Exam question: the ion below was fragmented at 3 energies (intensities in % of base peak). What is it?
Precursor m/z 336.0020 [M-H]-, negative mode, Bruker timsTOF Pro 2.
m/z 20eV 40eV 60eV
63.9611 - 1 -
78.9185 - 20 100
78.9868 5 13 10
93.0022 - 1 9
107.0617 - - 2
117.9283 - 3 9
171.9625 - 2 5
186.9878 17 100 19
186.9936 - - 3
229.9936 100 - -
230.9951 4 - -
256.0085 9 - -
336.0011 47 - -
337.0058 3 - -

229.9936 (C7H9BrN3O-) dominates at low energy and 78.9185 (Br-) at high energy.
Question: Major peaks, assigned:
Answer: 229.9936 C7H9BrN3O-, 186.9878 C6H8BrN2-, 78.9868 CH3O2S-, 78.9185 Br-
Question: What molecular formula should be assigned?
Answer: C10H16BrN3O3S
Question: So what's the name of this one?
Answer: 4-bromo-N-(2-methanesulfonylethyl)-3-(propan-2-yl)-1H-pyrazole-5-carboxamide
Question: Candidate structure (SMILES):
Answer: CC(C)c1n[nH]c(C(=O)NCCS(C)(=O)=O)c1Br
